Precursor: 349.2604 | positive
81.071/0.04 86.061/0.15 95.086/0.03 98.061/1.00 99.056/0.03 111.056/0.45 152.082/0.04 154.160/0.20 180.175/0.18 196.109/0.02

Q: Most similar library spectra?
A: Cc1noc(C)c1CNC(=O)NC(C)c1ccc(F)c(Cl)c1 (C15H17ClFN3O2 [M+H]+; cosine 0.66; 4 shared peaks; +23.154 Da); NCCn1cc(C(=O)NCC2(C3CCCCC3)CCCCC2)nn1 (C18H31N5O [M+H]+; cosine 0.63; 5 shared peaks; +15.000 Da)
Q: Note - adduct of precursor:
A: [M+H]+
Q: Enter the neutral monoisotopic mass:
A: 348.2525
Q: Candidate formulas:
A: C19H32N4O2 (+1.7 ppm), C18H36O6 (+5.6 ppm), C12H29FN10O (+6.1 ppm), C19H37FO2S (+9.5 ppm); 15 CHNOPSFCl formulas within 10 ppm
Q: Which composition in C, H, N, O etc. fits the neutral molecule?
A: C19H32N4O2
Q: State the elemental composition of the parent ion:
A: C19H33N4O2+
Q: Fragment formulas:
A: 154.160 C10H20N+; 111.056 C5H7N2O+; 98.061 C5H8NO+
Q: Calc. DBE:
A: 6
Q: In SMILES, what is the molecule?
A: C1CCCCC12CCN(CCNC(=O)CCCc1nc(C)no1)CC2
Q: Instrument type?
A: Bruker timsTOF Pro 2
Q: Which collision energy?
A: 60 eV
Q: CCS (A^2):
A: 186.6
